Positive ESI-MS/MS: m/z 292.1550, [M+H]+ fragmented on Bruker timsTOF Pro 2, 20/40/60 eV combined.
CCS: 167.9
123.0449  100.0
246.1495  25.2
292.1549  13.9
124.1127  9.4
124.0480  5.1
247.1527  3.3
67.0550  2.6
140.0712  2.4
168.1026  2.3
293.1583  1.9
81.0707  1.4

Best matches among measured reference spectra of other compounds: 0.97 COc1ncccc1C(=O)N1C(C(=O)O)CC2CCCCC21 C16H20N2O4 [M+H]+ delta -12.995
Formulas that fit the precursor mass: C16H21NO4 (+2.3 ppm), C11H21F4NO3 (+6.8 ppm), C9H18FN7O3 (+7.6 ppm), C16H22ClN3 (-8.6 ppm); 17 CHNOPSFCl formulas within 10 ppm
Molecular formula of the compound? C16H21NO4
What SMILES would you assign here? Cc1cc(C(=O)N2C(C(=O)O)CC3CCCCC32)oc1C
